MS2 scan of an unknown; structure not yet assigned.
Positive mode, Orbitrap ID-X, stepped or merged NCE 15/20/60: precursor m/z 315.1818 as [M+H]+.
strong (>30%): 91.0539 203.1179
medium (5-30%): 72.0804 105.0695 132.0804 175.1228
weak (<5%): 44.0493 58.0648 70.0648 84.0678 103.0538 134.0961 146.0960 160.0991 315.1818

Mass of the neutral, [M+H]+ basis: 315.1818 - 1.0073 = 314.1745 Da
Accurate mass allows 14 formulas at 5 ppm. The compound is C17H22N4O2 (+0.8 ppm, 9 rings plus double bonds).
Annotated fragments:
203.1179 C12H15N2O+, loss of C5H8N2O
175.1228 C11H15N2+, loss of C6H8N2O2
160.0991 C10H12N2+, loss of C7H11N2O2
146.0960 C10H12N+, loss of C7H11N3O2
132.0804 C9H10N+, loss of C8H13N3O2
105.0695 C8H9+, loss of C9H14N4O2
91.0539 C7H7+, loss of C10H16N4O2; benzyl/tropylium
72.0804 C4H10N+, loss of C13H13N3O2
For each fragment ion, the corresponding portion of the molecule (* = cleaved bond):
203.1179 *CN1CCN(Cc2ccccc2)C(=O)C1
132.0804 *CCN(*)Cc1ccccc1
91.0539 *Cc1ccccc1
Spectrum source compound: C1CN(Cc2ccccc2)C(=O)CN1Cc1nc(C(C)C)no1, C17H22N4O2.
